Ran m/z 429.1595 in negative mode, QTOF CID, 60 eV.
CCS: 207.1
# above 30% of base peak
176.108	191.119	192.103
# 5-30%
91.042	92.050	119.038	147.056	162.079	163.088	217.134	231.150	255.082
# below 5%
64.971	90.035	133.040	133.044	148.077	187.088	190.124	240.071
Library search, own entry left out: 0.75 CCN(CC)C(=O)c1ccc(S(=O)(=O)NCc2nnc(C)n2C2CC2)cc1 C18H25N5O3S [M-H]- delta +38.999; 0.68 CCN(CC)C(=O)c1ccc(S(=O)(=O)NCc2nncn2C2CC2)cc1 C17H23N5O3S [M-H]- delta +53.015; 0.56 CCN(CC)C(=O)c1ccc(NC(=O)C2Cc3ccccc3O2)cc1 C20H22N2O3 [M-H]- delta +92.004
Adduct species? [M-H]-
Monoisotopic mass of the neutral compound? 430.1675
Candidate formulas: C19H28FN2O6P (-0.3 ppm), C21H26N4O4S (-1.6 ppm), C12H27ClN8O7 (-5.5 ppm), C18H36ClO5PS (-9.7 ppm); 183 CHNOPSFCl formulas within 10 ppm
What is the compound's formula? C21H26N4O4S
State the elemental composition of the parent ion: C21H25N4O4S-
Main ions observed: 240.071 C11H14NO3S-; 176.108 C11H14NO-; 163.088 C9H11N2O-; 148.077 C9H10NO-; 147.056 C8H7N2O-; 133.044 C4H9N2OS-; 90.035 C6H4N-; 64.971 HO2S-
For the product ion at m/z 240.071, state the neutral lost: C10H11N3O
Which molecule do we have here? N,N-diethyl-4-{[1-(pyridine-2-carbonyl)pyrrolidin-3-yl]sulfamoyl}benzamide
SMILES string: CCN(CC)C(=O)c1ccc(S(=O)(=O)NC2CCN(C(=O)c3ccccn3)C2)cc1
